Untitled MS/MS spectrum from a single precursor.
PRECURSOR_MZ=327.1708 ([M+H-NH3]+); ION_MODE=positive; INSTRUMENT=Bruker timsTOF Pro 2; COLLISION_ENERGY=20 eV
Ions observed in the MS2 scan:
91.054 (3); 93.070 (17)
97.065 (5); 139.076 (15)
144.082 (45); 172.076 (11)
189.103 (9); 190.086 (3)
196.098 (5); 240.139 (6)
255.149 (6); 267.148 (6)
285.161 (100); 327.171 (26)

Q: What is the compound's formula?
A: C19H25N3O3
Q: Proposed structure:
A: Cc1cn(CC(=O)NC(CC(N)=O)C2CCOCC2)c2ccccc12
